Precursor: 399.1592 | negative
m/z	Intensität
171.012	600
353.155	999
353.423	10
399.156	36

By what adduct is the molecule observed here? [M+HCOO]-. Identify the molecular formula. C17H26N2O4S. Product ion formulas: 353.155 C17H25N2O4S-; 171.012 C7H7O3S-. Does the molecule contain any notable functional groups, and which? amide; sulfone; methoxy; secondary amine; benzene ring; pyrrolidine. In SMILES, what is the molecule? C(=O)(NCCC1CCNC1)C(C)CS(=O)(=O)c1ccc(OC)cc1. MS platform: Bruker timsTOF Pro 2. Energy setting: 20 eV. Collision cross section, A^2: 187.6.
